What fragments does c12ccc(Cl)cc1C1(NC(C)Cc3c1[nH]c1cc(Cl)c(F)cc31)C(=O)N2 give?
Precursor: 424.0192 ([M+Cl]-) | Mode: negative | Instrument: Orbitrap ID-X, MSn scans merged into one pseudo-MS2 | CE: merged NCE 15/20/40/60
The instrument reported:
329.0039 | 4.0 [C17H8Cl2FN2-]
331.9909 | 14.6
344.0144 | 3.2
344.9985 | 8.8 [C17H8Cl2FN2O-]
345.0352 | 6.3 [C18H12Cl2FN2-]
345.9937 | 2.6
360.0458 | 5.8 [C18H13Cl2FN3-]
388.0407 | 100.0 [C19H13Cl2FN3O-]
